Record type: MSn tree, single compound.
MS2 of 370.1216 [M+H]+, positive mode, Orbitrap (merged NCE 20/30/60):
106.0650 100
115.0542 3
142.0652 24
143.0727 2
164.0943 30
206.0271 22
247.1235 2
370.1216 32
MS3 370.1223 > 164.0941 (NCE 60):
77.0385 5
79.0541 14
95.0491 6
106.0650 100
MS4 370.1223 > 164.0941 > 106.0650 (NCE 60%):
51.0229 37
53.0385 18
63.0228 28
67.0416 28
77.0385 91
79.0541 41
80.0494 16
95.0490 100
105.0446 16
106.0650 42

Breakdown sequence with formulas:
C19H20N3O3S+ -(C10H8NO2S)-> C9H12N2O+ -(C2H4NO)-> C7H8N+
Formula: C19H19N3O3S
Smiles: CNC(=O)Cc1ccc(NS(=O)(=O)c2c(C)ccc3cccnc23)cc1
